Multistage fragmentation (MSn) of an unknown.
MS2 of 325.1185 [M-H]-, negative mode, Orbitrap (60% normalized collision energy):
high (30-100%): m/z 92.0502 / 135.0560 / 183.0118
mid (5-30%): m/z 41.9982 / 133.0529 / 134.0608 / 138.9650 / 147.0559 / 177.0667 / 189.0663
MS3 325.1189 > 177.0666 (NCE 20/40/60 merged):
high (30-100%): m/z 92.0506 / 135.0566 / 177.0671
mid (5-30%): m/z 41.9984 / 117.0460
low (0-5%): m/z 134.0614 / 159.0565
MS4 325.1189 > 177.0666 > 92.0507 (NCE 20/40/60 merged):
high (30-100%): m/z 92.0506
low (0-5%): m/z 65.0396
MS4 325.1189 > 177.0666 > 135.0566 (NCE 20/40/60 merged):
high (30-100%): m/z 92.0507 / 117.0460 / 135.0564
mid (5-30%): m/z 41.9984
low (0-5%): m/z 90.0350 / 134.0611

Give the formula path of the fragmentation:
C18H17N2O4- -(C9H8O2)-> C9H9N2O2- -(C3H3NO2)-> C6H6N-
C18H17N2O4- -(C9H8O2)-> C9H9N2O2- -(C2H2O)-> C7H7N2O-
formula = C18H18N2O4
smiles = CC(=O)Nc1ccc(C(=O)NCCc2ccc(C(=O)O)cc2)cc1
